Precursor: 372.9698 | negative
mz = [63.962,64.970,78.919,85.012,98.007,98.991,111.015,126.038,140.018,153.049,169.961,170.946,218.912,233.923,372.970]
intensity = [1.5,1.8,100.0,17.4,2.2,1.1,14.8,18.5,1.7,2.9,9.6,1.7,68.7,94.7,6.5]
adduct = [M-H]-
formula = C13H15BrN2O2S2
smiles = c1cc(S(=O)(=O)NCCc2sc(C)nc2C)ccc1Br
instrument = Orbitrap ID-X
collision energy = NCE 45%
